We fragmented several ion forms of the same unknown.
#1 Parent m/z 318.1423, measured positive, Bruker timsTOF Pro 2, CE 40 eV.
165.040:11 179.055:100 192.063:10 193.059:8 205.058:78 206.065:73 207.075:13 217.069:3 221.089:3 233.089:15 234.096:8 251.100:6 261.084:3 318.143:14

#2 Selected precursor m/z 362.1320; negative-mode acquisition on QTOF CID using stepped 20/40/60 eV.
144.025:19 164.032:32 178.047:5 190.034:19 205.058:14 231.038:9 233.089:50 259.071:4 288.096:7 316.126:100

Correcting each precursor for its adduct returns 317.1350 from 318.1423 as [M+H]+, 317.1338 from 362.1320 as [M+HCOO]-.
{"formula": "C17H17F2N3O", "fragments": "from the [M+H]+ precursor, 233.089 C13H11F2N2+, 207.075 C11H9F2N2+, 206.065 C11H8F2N2+, 205.058 C11H7F2N2+, 165.040 C9H5F2N+", "smiles": "C(=O)(NC1CC1)C1CCCN1c1ccnc2c(F)cc(F)cc12"}
